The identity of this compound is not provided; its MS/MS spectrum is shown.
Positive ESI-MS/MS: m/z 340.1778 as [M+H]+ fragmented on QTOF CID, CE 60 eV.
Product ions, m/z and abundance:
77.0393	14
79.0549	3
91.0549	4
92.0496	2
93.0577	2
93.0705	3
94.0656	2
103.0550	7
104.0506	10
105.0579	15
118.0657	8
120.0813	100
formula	C18H21N5O2
smiles	Cc1nc(C#N)c(N2CCN(C(=O)CN(C)c3ccccc3)CC2)o1
name	2-methyl-5-(4-{2-[methyl(phenyl)amino]acetyl}piperazin-1-yl)-1,3-oxazole-4-carbonitrile
